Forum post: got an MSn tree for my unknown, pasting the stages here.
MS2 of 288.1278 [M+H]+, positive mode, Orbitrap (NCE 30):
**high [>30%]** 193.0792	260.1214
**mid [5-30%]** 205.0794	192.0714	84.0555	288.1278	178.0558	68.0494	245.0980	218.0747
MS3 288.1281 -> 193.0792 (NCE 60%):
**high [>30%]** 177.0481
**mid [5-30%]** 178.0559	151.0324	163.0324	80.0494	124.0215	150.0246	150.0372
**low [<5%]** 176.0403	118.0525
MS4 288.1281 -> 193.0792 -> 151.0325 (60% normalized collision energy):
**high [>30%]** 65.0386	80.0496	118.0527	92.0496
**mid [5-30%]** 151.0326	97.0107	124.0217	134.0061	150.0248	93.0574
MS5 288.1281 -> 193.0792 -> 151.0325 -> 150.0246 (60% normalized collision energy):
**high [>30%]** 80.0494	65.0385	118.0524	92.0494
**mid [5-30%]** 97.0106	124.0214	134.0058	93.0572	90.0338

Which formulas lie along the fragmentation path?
C14H18N5S+ -(C4H5N3)-> C10H13N2S+ -(C3H6)-> C7H7N2S+ -(H)-> C7H6N2S+
Formula	C14H17N5S
Smiles	CC(C)c1nc2ccc(NCc3cnnn3C)cc2s1
Name	N-[(1-methyl-1H-1,2,3-triazol-5-yl)methyl]-2-(propan-2-yl)-1,3-benzothiazol-6-amine
